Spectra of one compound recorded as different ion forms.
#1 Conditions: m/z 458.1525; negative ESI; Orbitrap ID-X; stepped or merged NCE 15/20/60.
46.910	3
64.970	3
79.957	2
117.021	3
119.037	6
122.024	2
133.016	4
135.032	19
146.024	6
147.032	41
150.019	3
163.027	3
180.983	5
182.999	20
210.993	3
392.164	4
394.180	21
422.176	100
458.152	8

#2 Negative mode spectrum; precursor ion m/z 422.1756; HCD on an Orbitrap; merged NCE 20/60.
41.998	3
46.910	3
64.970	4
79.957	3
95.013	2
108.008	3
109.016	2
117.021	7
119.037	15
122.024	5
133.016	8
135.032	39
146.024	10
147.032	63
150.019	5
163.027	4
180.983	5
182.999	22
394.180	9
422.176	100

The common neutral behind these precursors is 423.1831 from 458.1525 as [M+Cl]-, 423.1829 from 422.1756 as [M-H]-.
formula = C20H29N3O5S
fragments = from the [M+Cl]- precursor, 422.176 C20H28N3O5S-; 394.180 C19H28N3O4S-; 392.164 C19H26N3O4S-
smiles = CCCN(CCC)C(=O)C1CCN(S(=O)(=O)c2ccc3c(c2)NC(=O)CO3)CC1
